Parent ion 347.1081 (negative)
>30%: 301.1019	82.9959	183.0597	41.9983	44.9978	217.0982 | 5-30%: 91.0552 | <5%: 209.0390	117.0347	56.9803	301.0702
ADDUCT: [M+HCOO]-
CANDIDATE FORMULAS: C9H18N8S2 (+1.0 ppm), C11H21F2O5P (+1.4 ppm), C16H18N2O2S (+3.3 ppm); 22 CHNOPSFCl formulas within 5 ppm
FORMULA: C16H18N2O2S
NEUTRAL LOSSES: CH2O2 (formic acid from the adduct) to 301.1019
DIAGNOSTIC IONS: 41.9983 = cyanate
SMILES: O=C(Cc1ccccc1)NCCCNC(=O)c1cccs1
INSTRUMENT: Orbitrap ID-X, MSn scans merged into one pseudo-MS2
COLLISION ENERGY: NCE 15/20/40/60 merged
